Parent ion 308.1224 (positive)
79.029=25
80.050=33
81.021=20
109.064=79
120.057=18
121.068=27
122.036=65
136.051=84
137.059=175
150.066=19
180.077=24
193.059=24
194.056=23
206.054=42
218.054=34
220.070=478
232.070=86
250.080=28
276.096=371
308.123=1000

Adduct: [M+H]+
Formula: C12H16F3N3O3
Fragments: 276.096 C11H13F3N3O2+; 232.070 C9H9F3N3O+; 220.070 C8H9F3N3O+; 218.054 C8H7F3N3O+; 206.054 C7H7F3N3O+
Smiles: COCC1CN(c2ccc(OCC(F)(F)F)nn2)CCO1
Instrument: Bruker timsTOF Pro 2
Collision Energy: stepped 20/40/60 eV
Ccs: 162.9
